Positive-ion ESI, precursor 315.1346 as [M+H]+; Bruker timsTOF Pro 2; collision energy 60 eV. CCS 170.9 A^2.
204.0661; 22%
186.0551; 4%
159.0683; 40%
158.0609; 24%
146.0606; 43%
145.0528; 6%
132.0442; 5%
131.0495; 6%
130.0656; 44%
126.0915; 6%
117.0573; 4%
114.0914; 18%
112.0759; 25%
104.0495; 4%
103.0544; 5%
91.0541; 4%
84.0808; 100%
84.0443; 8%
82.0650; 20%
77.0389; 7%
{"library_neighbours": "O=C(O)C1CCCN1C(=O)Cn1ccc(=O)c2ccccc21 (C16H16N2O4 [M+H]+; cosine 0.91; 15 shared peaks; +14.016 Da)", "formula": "C17H18N2O4", "precursor_ion": "C17H19N2O4+", "fragments": "146.0606 C9H8NO+; 130.0656 C9H8N+; 84.0808 C5H10N+", "smiles": "O=C(O)C1CCCCN1C(=O)Cn1ccc(=O)c2ccccc21"}
